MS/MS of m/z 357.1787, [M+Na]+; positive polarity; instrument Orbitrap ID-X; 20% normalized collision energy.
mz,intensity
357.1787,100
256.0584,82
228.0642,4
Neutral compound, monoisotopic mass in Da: 334.1893. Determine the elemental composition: C18H26N2O4. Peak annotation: 256.0584 C12H11NNaO4+; 228.0642 C11H11NNaO3+. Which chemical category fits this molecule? Carboxylic acids and derivatives / Amino acids, peptides, and analogues. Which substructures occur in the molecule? carboxylic acid, amide, benzene ring. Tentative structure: CCCN(CCC)C(=O)C(CCC(=O)O)NC(=O)c1ccccc1. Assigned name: proglumide.
